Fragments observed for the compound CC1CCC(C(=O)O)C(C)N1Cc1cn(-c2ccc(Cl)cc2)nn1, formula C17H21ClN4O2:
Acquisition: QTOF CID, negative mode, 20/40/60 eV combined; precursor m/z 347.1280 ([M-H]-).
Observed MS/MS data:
abundant (30-100%)	156.103 347.130 150.008
CCS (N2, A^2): 192.3
